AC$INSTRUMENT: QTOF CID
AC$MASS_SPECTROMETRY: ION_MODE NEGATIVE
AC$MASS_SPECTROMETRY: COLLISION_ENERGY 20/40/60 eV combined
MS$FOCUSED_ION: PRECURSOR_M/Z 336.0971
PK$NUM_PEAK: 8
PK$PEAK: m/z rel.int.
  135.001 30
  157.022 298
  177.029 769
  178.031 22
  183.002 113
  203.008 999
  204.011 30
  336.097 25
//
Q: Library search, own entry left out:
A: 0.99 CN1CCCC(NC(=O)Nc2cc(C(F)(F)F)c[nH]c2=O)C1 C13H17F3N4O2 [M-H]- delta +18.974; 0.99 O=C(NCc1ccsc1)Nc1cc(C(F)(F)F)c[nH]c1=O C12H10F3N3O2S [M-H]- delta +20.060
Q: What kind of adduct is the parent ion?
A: [M-H]-
Q: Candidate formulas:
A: C16H14F3N3O2 (+1.7 ppm), C12H20ClF4NO3 (-7.1 ppm), C15H16FN3O5 (-9.0 ppm); 71 CHNOPSFCl formulas within 10 ppm
Q: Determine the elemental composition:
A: C16H14F3N3O2
Q: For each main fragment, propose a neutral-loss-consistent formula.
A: 203.008 C7H2F3N2O2-; 183.002 C7HF2N2O2-; 177.029 C6H4F3N2O-; 157.022 C6H3F2N2O-
Q: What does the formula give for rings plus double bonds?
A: 10
Q: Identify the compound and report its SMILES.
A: O=C(NCC1Cc2ccccc21)Nc1cc(C(F)(F)F)c[nH]c1=O
